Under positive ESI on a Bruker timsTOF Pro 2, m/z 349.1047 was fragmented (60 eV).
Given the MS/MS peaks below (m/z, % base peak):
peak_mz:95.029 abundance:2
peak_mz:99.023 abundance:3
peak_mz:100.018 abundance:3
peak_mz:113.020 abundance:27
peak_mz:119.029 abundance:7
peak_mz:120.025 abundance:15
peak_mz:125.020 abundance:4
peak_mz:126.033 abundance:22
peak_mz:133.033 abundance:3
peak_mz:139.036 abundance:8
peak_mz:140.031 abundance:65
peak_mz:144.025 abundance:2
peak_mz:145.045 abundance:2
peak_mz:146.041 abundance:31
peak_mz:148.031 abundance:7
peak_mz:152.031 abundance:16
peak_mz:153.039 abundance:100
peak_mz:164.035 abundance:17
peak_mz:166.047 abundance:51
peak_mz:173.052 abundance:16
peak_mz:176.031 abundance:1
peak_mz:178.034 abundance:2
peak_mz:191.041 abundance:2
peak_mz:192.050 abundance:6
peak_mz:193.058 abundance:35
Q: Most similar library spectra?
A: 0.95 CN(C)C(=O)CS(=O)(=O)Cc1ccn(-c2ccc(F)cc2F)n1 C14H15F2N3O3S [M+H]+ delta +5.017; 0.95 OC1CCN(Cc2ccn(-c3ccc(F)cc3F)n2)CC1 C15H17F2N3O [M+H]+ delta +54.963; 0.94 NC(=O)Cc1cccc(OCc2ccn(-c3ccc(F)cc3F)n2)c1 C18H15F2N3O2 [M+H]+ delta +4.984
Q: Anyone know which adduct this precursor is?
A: [M+H]+
Q: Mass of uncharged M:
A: 348.0969
Q: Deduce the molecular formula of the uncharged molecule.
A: C15H14F2N6S
Q: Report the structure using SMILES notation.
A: C=CCn1c(N)nnc1SCc1ccn(-c2ccc(F)cc2F)n1
Q: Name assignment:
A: 5-({[1-(2,4-difluorophenyl)-1H-pyrazol-3-yl]methyl}sulfanyl)-4-(prop-2-en-1-yl)-4H-1,2,4-triazol-3-amine
